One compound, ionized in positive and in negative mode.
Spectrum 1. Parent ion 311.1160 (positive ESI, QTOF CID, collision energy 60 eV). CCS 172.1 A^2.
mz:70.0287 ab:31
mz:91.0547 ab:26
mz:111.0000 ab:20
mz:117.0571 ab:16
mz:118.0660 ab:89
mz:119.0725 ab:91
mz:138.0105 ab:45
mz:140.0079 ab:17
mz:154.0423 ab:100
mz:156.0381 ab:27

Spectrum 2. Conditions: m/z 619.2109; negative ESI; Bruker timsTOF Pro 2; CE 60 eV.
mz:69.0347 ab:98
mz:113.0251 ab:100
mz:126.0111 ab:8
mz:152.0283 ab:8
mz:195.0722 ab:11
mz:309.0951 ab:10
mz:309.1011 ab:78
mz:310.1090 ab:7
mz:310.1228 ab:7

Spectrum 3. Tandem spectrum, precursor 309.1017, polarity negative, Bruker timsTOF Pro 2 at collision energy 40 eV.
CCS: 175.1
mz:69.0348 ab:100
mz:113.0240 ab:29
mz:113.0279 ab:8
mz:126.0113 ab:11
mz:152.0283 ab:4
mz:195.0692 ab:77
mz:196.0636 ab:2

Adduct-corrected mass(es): 310.1087 from 311.1160 as [M+H]+; 310.1091 from 619.2109 as [2M-H]-; 310.1090 from 309.1017 as [M-H]-.
FORMULA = C15H19ClN2O3
FRAGMENTS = from the [M+H]+ precursor, 154.0423 C8H9ClN+; 138.0105 C7H5ClN+; 119.0725 C8H9N+; 118.0660 C8H8N+; 70.0287 C3H4NO+
SMILES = O=C(O)CCCC(=O)N1CCN(c2ccccc2Cl)CC1
